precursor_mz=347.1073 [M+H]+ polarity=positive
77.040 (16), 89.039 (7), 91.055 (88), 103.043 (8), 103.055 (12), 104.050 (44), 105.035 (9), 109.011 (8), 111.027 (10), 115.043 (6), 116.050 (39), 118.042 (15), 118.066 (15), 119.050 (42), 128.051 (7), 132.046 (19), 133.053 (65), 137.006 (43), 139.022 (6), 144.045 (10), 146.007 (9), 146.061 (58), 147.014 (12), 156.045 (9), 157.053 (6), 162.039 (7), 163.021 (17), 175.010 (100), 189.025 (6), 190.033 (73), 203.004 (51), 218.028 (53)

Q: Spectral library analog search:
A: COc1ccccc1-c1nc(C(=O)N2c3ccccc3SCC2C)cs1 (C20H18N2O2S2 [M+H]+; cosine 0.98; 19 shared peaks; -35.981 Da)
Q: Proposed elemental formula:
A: C17H18N2O4S
Q: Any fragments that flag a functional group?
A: 77.040 = phenyl
Q: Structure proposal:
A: COc1ccccc1-c1nc(C(=O)N2CCC(C)(C(=O)O)C2)cs1
Q: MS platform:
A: Bruker timsTOF Pro 2
Q: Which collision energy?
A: 60 eV
Q: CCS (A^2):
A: 180.1
